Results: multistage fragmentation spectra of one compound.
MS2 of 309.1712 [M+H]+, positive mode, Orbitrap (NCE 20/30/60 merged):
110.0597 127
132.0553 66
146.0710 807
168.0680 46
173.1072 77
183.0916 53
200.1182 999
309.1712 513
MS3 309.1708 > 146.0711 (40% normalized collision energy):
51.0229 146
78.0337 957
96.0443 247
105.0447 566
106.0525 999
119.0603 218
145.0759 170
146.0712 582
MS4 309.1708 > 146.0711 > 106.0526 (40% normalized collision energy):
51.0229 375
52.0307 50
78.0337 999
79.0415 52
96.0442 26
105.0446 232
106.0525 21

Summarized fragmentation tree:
C18H21N4O+ -(C10H13NO)-> C8H8N3+ -(C2H2N)-> C6H6N2+
- Molecular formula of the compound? C18H20N4O
- Structure, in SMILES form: Cc1cc(OCC2CCCN(c3cccnc3C#N)C2)ccn1
